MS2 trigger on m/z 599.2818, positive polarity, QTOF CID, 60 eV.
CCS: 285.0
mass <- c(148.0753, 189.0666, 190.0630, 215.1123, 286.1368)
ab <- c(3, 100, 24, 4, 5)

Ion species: [2M+H]+. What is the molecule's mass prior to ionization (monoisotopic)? 299.1382. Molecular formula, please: C15H17N5O2. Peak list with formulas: 189.0666 C10H9N2O2+. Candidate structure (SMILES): CN(Cc1cc[nH]n1)C(=O)c1ccc2c(c1)nc(CO)n2C.
